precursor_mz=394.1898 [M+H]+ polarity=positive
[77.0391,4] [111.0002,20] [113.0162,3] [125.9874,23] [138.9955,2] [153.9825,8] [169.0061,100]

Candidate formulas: C20H28ClN3O3 (+1.5 ppm), C19H33Cl2NO3 (-3.1 ppm), C16H26F3N5OS (+3.8 ppm), C10H28FN7O6S (+4.9 ppm), C17H27F3N3O2P (+8.2 ppm); 82 CHNOPSFCl formulas within 10 ppm. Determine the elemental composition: C20H28ClN3O3. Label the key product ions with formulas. 169.0061 C8H6ClO2+, 113.0162 C6H6Cl+, 111.0002 C6H4Cl+, 77.0391 C6H5+. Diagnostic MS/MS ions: 77.0391 = phenyl. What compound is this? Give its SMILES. COc1cc(Cl)ccc1C(=O)N1CCC(CC(=O)N2CCN(C)CC2)CC1. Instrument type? Bruker timsTOF Pro 2. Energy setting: 60 eV. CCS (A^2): 189.8.
